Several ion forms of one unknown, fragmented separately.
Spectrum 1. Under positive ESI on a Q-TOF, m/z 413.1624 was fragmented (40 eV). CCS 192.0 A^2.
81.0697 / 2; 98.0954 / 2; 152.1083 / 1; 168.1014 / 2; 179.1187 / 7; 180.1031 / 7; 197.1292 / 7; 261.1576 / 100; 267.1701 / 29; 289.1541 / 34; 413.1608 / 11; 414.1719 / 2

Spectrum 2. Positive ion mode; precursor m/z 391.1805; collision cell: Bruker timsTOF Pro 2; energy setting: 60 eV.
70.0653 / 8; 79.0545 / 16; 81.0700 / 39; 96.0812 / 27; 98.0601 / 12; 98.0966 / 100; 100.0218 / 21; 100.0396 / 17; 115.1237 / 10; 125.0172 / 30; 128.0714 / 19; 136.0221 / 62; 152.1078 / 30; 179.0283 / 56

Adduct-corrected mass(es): 390.1732 from 413.1624 as [M+Na]+, 390.1732 from 391.1805 as [M+H]+.
1. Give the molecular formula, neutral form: C19H26N4O3S
2. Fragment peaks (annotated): from the [M+H]+ precursor, 179.0283 C8H7N2OS+; 152.1078 C9H14NO+; 125.0172 C5H5N2S+; 98.0966 C6H12N+; 81.0700 C6H9+
3. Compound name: N-[(1-{3-[3-(thiophen-3-yl)-1,2,4-oxadiazol-5-yl]propanoyl}piperidin-3-yl)methyl]butanamide
4. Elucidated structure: CCCC(=O)NCC1CCCN(C(=O)CCc2nc(-c3ccsc3)no2)C1
